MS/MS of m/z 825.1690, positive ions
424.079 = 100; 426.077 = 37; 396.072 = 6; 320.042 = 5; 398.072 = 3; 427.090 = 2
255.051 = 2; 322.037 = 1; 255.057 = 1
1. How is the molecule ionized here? [2M+Na]+
2. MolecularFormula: C18H16ClN5O4
3. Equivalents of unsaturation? 13
4. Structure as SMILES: c1cccc2nnn(CCC(=O)N(C)Cc3cc([N+](=O)[O-])ccc3Cl)c(=O)c12
5. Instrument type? Bruker timsTOF Pro 2
6. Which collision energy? 20/40/60 eV combined
7. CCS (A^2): 257.4
